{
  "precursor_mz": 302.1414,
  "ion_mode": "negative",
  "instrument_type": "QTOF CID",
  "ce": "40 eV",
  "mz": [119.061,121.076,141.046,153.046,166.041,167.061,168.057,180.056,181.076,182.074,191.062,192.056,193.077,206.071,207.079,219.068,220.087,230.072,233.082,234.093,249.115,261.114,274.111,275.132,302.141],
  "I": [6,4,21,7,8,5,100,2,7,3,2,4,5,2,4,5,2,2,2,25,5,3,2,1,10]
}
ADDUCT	[M-H]-
FORMULA	C18H17N5
SMILES	Cn1nc2c(c1CNc1cc(C#N)c3ccccc3n1)CCC2
NAME	2-[({2-methyl-2H,4H,5H,6H-cyclopenta[c]pyrazol-3-yl}methyl)amino]quinoline-4-carbonitrile
